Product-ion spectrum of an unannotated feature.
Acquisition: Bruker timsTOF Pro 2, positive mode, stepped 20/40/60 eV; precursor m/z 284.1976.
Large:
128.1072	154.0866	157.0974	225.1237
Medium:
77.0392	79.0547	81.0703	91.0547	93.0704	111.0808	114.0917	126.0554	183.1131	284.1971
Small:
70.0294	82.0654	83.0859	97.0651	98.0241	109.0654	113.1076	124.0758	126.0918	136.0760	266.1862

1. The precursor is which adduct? [M+H]+
2. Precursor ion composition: C14H26N3O3+
3. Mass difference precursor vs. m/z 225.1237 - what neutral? C3H9N
4. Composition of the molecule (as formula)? C14H25N3O3
5. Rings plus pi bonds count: 4
6. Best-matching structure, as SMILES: C(=O)(NCCC(=O)NCCC)N1CCC2(CCOC2)C1
